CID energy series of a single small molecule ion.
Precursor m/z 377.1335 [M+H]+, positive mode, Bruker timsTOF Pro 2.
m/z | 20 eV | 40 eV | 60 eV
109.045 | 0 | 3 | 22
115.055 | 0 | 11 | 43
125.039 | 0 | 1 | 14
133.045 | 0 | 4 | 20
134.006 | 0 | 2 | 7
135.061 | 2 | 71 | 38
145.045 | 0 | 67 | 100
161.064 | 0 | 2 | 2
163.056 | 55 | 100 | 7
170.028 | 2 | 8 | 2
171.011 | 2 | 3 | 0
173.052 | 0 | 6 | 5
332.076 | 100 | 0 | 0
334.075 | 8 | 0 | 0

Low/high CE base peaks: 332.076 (C17H15FNO3S+) / 145.045 (C10H6F+).
formula	C19H21FN2O3S
smiles	CN(C)S(=O)(=O)c1ccccc1CNC(=O)C1CC1c1ccccc1F
name	N-{[2-(dimethylsulfamoyl)phenyl]methyl}-2-(2-fluorophenyl)cyclopropane-1-carboxamide
